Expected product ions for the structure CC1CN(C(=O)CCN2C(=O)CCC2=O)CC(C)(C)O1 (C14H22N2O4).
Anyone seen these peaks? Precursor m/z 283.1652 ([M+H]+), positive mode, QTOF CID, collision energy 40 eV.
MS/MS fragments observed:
84.044 (24) = C4H6NO+; 112.039 (41) = C5H6NO2+; 112.112 (100) = C7H14N+; 126.055 (66) = C6H8NO2+; 130.123 (45) = C7H16NO+; 154.050 (95) = C7H8NO3+; 166.123 (39) = C10H16NO+; 184.133 (22) = C10H18NO2+
Collision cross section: 166.6
